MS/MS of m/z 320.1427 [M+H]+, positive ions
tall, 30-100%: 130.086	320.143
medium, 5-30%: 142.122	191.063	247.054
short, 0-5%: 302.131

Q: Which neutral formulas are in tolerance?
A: C16H21N3O2S (-0.1 ppm), C10H20F3N3O5 (-0.3 ppm), C24H17N (-2.1 ppm), C9H18FN9OS (+4.8 ppm); 22 CHNOPSFCl formulas within 5 ppm
Q: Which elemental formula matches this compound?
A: C16H21N3O2S
Q: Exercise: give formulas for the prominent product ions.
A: 247.054 C12H11N2O2S+, 191.063 C10H11N2S+, 130.086 C6H12NO2+
Q: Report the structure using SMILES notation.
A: CCOCC(=O)NCCn1nc(-c2cccs2)cc1C1CC1
Q: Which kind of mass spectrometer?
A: Orbitrap ID-X
Q: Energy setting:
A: 20% (normalized)
